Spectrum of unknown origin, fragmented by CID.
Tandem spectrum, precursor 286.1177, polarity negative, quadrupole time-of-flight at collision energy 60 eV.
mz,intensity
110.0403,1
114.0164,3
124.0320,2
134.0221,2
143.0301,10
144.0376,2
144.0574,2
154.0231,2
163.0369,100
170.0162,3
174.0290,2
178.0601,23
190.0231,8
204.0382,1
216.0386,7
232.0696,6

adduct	[M-H]-
formula	C13H16F3N3O
smiles	Cc1c(C(F)(F)F)nn(C)c1NC(=O)C1CC=CCC1
